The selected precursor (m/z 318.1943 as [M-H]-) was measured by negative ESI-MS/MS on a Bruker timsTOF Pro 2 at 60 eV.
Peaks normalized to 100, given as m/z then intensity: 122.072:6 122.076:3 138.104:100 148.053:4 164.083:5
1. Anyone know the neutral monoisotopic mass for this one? 319.2008
2. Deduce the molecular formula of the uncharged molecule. C16H25N5O2
3. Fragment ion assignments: 164.083 C8H10N3O-; 138.104 C7H12N3-; 122.072 C6H8N3-
4. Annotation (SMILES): CCCc1noc(CCCC(=O)Nc2cc(C(C)(C)C)n[nH]2)n1
